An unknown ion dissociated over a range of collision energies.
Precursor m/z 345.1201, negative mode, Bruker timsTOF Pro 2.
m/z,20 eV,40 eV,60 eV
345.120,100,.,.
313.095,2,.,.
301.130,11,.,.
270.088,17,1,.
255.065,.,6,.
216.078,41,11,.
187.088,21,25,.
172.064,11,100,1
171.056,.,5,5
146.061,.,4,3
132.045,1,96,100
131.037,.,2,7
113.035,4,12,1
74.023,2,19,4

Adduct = [M-H]-
Fragments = 301.130 C15H17N4O3-; 270.088 C14H12N3O3-; 216.078 C11H10N3O2-; 187.088 C11H11N2O-; 172.064 C10H8N2O-; 113.035 C4H5N2O2-; 74.023 C2H4NO2-
Formula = C16H18N4O5
Smiles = COc1ccc(C)cc1-n1ccc(C(=O)NCC(=O)NCC(=O)O)n1
